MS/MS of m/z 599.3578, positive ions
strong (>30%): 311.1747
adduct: [2M+Na]+
formula: C17H24N2O2
instrument: Bruker timsTOF Pro 2
collision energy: 20 eV
ccs: 243.2
